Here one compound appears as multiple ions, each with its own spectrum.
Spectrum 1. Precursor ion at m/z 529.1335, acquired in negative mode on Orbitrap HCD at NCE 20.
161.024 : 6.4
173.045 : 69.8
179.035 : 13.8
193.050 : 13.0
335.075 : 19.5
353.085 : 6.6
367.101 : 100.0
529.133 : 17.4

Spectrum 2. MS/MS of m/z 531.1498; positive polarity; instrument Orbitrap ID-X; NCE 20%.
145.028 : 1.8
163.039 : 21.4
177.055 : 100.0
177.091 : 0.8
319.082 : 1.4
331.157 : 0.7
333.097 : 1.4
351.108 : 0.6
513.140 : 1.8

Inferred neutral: 530.1408 from 529.1335 as [M-H]-; 530.1425 from 531.1498 as [M+H]+
{"formula": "C26H26O12", "fragments": "from the [M-H]- precursor, 367.101 C17H19O9-, 335.075 C16H15O8-, 193.050 C10H9O4-, 179.035 C9H7O4-, 173.045 C7H9O5-", "smiles": "COc1ccc(C=CC(=O)OC2C(O)CC(O)(C(=O)O)CC2OC(=O)C=Cc2ccc(O)c(O)c2)cc1O"}
